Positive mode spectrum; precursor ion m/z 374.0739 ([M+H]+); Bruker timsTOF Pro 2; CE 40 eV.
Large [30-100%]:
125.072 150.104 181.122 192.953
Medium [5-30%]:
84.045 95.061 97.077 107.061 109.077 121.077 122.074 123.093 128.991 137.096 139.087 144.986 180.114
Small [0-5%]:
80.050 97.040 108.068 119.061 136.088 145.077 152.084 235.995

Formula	C15H17ClFN3O3S
Groups	sulfonamide; benzene ring; morpholine; pyrazole; aryl fluoride; aryl chloride
Smiles	CCn1cc(C2CN(S(=O)(=O)c3c(F)cccc3Cl)CCO2)cn1
